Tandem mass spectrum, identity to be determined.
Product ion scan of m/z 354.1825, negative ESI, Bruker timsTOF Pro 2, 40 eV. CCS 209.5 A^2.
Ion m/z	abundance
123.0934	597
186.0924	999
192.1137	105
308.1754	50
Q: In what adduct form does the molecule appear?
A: [M+CH3COO]-
Q: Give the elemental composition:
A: C18H21N3O
Q: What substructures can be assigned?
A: lactam; tertiary amine; benzene ring; pyridine
Q: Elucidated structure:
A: CN(Cc1cccnc1)C1CCCN(c2ccccc2)C1=O
Q: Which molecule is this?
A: 3-{methyl[(pyridin-3-yl)methyl]amino}-1-phenylpiperidin-2-one
